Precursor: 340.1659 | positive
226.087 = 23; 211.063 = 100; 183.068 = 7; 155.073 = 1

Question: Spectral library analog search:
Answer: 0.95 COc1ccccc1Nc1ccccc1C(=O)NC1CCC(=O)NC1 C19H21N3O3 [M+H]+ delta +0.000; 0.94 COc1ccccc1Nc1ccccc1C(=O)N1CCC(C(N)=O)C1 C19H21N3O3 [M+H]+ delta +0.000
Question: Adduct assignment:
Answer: [M+H]+
Question: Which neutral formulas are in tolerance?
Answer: C19H21N3O3 (+1.0 ppm), C13H22N7O2P (+4.0 ppm), C9H19F6N7 (-5.9 ppm), C11H26ClN7OS (-6.4 ppm); 45 CHNOPSFCl formulas within 10 ppm
Question: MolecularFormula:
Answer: C19H21N3O3
Question: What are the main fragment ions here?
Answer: 226.087 C14H12NO2+, 211.063 C13H9NO2+, 183.068 C12H9NO+
Question: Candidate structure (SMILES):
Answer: COc1ccccc1Nc1ccccc1C(=O)NC1CCN(C)C1=O
Question: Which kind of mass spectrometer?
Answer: Bruker timsTOF Pro 2
Question: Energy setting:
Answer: 40 eV
Question: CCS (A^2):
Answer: 178.6
